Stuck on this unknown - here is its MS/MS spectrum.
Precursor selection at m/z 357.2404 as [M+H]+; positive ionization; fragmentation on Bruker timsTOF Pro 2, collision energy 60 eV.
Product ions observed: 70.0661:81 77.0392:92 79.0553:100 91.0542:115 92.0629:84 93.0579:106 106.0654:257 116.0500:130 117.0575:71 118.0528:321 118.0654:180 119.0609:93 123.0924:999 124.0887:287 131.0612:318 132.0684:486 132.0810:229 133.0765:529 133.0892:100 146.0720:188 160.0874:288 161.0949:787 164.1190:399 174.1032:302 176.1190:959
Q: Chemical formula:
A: C19H28N6O
Q: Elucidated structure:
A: Cc1nn(C)c(C)c1CCC(=O)N1CCCC1c1ccc(N(C)C)nn1
